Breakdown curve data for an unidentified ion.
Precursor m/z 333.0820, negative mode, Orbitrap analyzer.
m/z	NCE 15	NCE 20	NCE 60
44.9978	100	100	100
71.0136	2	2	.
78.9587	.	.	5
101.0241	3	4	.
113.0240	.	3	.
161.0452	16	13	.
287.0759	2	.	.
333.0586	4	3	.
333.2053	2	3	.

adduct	[M+HCOO]-
fragments	161.0452 C6H9O5-; 44.9978 CHO2-
formula	C12H16O8
name	Dianthoside
smiles	Cc1occc(=O)c1OC1OC(CO)C(O)C(O)C1O
